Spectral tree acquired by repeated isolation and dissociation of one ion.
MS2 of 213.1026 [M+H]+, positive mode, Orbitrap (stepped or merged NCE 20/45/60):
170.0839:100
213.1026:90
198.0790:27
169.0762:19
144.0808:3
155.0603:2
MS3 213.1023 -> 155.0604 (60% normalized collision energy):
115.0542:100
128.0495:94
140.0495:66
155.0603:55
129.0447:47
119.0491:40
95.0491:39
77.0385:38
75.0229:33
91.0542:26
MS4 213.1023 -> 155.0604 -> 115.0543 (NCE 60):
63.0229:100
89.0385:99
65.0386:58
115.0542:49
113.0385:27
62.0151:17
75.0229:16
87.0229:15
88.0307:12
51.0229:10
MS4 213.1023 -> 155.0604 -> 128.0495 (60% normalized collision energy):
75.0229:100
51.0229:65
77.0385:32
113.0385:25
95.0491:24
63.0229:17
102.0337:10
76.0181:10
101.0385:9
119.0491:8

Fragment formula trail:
C13H13N2O+ -(C3H6O)-> C10H7N2+ -(CN2)-> C9H7+
C13H13N2O+ -(C3H6O)-> C10H7N2+ -(CHN)-> C9H6N+
What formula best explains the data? C13H12N2O
What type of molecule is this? Alkaloids and derivatives / Harmala alkaloids
Deduced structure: COc1ccc2c(c1)[nH]c1c(C)nccc12
What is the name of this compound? Harmine
